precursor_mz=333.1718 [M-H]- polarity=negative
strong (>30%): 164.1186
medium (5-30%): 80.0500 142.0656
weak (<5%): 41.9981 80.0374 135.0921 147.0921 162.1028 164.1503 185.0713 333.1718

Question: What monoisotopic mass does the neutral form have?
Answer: 334.1794
Question: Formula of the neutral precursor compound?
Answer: C20H22N4O
Question: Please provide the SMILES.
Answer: O=C(c1ccc(-c2ccccc2)[nH]1)N1CCC(Cc2ncc[nH]2)CC1
Question: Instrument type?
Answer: Orbitrap ID-X
Question: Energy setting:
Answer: NCE 45%
